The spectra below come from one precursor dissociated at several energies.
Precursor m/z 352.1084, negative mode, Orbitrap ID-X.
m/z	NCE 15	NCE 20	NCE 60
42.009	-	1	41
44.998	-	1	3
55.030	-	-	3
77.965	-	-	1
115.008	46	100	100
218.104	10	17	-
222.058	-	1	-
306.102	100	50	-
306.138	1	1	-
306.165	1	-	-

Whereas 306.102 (C13H16N5O2S-) is the most intense fragment under gentle conditions, 115.008 (C2H3N4S-) prevails under harsh ones.
- Which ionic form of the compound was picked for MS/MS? [M+HCOO]-
- Annotate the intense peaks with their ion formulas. 306.102 C13H16N5O2S-; 115.008 C2H3N4S-
- Molecular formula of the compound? C13H17N5O2S
- Candidate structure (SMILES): CCOc1ccc(NC(=O)C(C)Sc2nnnn2C)cc1
